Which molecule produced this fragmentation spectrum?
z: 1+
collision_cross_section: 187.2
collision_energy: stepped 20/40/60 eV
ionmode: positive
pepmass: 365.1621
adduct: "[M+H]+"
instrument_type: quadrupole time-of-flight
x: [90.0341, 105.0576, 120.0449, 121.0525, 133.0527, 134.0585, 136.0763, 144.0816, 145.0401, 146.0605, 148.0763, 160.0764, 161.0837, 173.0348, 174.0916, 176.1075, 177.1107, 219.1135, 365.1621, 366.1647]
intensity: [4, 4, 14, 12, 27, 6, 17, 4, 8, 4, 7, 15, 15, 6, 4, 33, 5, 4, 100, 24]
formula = C20H20N4O3
rdbe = 13
groups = amide; methoxy; aniline nitrogen; benzene ring; pyrrolidine
smiles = COc1ccccc1N1CCC(NC(=O)c2n[nH]c(=O)c3ccccc23)C1
